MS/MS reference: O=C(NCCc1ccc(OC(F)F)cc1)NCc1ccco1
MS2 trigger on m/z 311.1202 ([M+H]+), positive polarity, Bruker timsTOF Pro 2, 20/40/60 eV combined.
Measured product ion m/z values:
81.0339 999 C5H5O+
98.0605 223 C5H8NO+
103.0548 48
121.0651 98 C8H9O+
171.0615 89 C9H9F2O+
242.0820 46 C14H12NO3+
243.0937 44 C11H13F2N2O2+
271.1087 84 C15H15N2O3+
291.1125 28 C15H16FN2O3+
311.1203 79 C15H17F2N2O3+
CCS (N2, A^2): 162.0
